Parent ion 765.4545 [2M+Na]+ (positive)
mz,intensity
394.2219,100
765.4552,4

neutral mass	371.2321
formula	C20H29N5O2
fragments	394.2219 C20H29N5NaO2+
instrument	Bruker timsTOF Pro 2
collision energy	20 eV
ccs	273.2
